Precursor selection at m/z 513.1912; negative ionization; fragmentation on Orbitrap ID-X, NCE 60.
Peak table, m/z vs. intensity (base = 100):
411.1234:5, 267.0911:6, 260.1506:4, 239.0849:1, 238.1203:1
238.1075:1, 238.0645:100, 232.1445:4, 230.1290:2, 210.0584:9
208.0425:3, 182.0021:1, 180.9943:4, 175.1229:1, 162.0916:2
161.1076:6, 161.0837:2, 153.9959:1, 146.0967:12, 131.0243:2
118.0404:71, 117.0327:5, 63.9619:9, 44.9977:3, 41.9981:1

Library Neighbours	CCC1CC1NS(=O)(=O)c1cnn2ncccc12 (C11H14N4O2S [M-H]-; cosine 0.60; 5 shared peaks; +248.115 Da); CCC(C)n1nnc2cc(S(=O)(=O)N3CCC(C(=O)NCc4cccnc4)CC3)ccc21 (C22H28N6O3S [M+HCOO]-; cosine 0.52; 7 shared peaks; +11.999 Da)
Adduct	[M+HCOO]-
Candidate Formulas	C26H24F4N4 (-1.5 ppm), C23H28N6O3S (-2.9 ppm), C17H26FN10O3P (+4.1 ppm); 128 CHNOPSFCl formulas within 5 ppm
Formula	C23H28N6O3S
Smiles	C(C)C(C)n1nnc2cc(S(=O)(=O)N(C)CC(=O)NCCc3c[nH]c4ccccc34)ccc21
